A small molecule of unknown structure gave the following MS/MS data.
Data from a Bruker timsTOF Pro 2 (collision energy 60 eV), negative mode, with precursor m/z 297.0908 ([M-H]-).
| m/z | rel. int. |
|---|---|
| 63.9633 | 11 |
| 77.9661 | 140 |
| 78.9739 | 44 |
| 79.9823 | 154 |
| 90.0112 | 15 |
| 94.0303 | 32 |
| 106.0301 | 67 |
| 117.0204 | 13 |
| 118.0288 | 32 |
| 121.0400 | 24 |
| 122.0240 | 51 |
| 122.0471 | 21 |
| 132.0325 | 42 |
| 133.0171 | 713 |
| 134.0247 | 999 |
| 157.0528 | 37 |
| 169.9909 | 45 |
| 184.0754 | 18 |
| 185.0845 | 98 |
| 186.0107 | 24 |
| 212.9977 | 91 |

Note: [M-H]- assumed; M = 297.0908 + 1.0073 = 298.0981 Da.
Mass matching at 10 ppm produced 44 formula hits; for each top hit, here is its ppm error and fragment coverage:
C13H18N2O4S -2.2 ppm, 100%
C12H16FN4O2P -4.7 ppm, 92%
C13H16ClFN4O -5.3 ppm, 88%
C9H14N8O2S +6.8 ppm, 97%
The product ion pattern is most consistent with C13H18N2O4S (mass error -2.2 ppm, RDBE 6).
Annotated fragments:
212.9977 C7H5N2O4S-, loss of C6H12
169.9909 C6H4NO3S-, loss of C7H13NO
118.0288 C7H4NO-, loss of C6H13NO3S
79.9823 H2NO2S-, loss of C13H15NO2
78.9739 HNO2S-, loss of C13H16NO2
77.9661 NO2S-, loss of C13H17NO2
Fragments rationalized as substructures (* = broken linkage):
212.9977 *Oc1ccc(S(N)(=O)=O)cc1NC(*)=O
169.9909 *Oc1ccc(S(N)(=O)=O)cc1*
118.0288 *Nc1cc(*)ccc1OC
79.9823 *S(N)(=O)=O
Compound: N-(2-methoxy-5-sulfamoylphenyl)cyclopentanecarboxamide. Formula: C13H18N2O4S. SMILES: COc1ccc(S(N)(=O)=O)cc1NC(=O)C1CCCC1.
